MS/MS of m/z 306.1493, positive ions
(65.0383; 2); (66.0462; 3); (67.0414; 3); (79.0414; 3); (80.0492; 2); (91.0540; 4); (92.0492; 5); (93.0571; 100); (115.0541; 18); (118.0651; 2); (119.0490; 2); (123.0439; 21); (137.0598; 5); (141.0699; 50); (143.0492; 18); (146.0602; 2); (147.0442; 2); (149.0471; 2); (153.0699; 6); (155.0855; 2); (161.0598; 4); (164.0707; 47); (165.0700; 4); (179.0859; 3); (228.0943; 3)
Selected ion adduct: [M+H]+. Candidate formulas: C7H18F3N7O3 (-1.0 ppm), C20H19NO2 (+1.5 ppm), C12H20F5NO2 (+2.0 ppm), C8H22F2N5O3P (-2.7 ppm); 15 CHNOPSFCl formulas within 5 ppm. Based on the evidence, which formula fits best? C20H19NO2. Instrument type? Orbitrap ID-X. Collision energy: NCE 60.
